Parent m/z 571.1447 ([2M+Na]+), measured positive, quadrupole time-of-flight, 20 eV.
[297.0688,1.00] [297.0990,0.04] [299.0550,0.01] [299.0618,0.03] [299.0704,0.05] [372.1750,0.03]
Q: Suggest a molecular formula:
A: C14H14N2O2S
